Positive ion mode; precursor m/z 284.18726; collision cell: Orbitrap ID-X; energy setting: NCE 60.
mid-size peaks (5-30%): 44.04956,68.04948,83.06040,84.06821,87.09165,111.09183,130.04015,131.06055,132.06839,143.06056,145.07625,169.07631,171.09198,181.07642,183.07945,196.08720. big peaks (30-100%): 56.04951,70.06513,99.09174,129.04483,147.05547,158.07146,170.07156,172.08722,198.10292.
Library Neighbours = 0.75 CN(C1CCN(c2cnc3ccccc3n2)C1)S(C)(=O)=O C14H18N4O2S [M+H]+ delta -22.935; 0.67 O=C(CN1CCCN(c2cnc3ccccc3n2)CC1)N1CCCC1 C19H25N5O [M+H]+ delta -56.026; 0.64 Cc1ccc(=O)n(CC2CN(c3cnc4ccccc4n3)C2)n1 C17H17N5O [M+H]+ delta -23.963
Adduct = [M+H]+
Formula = C16H21N5
Fragments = 198.10292 C12H12N3+, 172.08722 C10H10N3+, 170.07156 C10H8N3+, 158.07146 C9H8N3+, 129.04483 C8H5N2+, 99.09174 C5H11N2+, 70.06513 C4H8N+, 56.04951 C3H6N+
Diagnostic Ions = 70.06513 = pyrrolinium (proline/pyrrolidine immonium)
Smiles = C1C(N2CCNCC2)CCN1c1cnc2ccccc2n1
